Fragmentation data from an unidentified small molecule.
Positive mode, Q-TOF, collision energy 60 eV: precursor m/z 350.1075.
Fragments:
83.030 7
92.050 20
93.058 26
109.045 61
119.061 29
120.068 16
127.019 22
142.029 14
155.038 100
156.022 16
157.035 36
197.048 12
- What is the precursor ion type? [M+H]+
- Report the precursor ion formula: C17H18ClFN3O2+
- What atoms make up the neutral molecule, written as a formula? C17H17ClFN3O2
- Rings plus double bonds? 10
- Structural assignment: CC(=O)Nc1ccc(NCC(=O)NCc2ccccc2F)c(Cl)c1
